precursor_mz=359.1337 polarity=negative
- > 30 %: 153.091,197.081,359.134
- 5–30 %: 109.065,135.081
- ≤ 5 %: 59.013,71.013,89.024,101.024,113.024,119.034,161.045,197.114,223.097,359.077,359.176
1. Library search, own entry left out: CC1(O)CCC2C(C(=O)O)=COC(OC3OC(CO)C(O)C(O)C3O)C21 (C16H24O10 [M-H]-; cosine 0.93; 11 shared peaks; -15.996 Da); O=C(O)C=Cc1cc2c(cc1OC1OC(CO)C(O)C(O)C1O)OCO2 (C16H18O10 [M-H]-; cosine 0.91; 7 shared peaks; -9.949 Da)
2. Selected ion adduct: [M-H]-
3. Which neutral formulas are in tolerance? C18H21FN4OS (-2.9 ppm), C16H24O9 (-2.9 ppm), C14H23F3O7 (+3.9 ppm); 44 CHNOPSFCl formulas within 5 ppm
4. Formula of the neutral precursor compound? C16H24O9
5. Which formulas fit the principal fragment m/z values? 223.097 C12H15O4-; 197.081 C10H13O4-; 153.091 C9H13O2-; 135.081 C9H11O-; 109.065 C7H9O-
6. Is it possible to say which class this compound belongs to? Terpene glycosides
7. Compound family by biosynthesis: Terpenoids / Monoterpenoids / Iridoids monoterpenoids
8. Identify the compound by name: 8-Epideoxyloganic acid
9. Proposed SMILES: CC1CCC2C(C(=O)O)=COC(OC3OC(CO)C(O)C(O)C3O)C12
10. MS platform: Orbitrap ID-X
11. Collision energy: 20% (normalized)
